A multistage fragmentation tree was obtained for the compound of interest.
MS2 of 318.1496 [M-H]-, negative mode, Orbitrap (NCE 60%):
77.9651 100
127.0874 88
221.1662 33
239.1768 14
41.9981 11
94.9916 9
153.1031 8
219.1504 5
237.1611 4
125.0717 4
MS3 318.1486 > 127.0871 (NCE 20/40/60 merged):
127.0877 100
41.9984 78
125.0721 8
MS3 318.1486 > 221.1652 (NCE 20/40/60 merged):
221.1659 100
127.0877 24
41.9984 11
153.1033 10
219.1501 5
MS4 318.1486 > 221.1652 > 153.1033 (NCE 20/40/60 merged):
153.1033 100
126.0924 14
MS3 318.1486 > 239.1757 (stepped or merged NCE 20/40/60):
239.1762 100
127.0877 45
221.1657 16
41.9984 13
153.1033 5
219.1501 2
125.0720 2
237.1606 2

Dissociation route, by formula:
C13H24N3O4S- -(C7H13NO3S)-> C6H11N2O-
C13H24N3O4S- -(H3NO3S)-> C13H21N2O- -(C5H8)-> C8H13N2O-
C13H24N3O4S- -(HNO2S)-> C13H23N2O2-
Determine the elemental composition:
C13H25N3O4S
Can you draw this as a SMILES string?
NS(=O)(=O)N1CCC(C(=O)NC2CCC(CO)CC2)CC1
